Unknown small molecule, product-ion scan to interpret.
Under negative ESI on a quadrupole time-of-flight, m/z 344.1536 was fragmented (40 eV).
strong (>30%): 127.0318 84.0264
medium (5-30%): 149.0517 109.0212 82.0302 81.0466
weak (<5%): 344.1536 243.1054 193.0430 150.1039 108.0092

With [M-H]- as the ion type, we get M = 344.1536 + 1.0073 = 345.1609.
Formula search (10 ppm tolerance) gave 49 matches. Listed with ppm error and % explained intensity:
C17H20FN5O2 +2.2 ppm, 100%
C16H25ClFN3O2 -3.1 ppm, 100%
C12H21ClFN9 +4.7 ppm, 100%
In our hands C17H20FN5O2 and C12H21ClFN9 covered the product ions equally; we went with C17H20FN5O2 (+2.2 ppm, RDBE 10).
Proposed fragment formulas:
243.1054 C13H12FN4-, loss of C4H7NO2
193.0430 C9H6FN2O2-, loss of C8H13N3
150.1039 C8H12N3-, loss of C9H7FN2O2
149.0517 C8H6FN2-, loss of C9H13N3O2
127.0318 C5H4FN2O-, loss of C12H15N3O
109.0212 C5H2FN2-, loss of C12H17N3O2
84.0264 C4H3FN-, loss of C13H16N4O2
82.0302 C4H4NO-, loss of C13H15FN4O
Note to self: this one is [nH]1cc(F)cc1C(=O)NC1CCC(=O)N(C2CC2)C1c1ccnn1C, C17H20FN5O2.
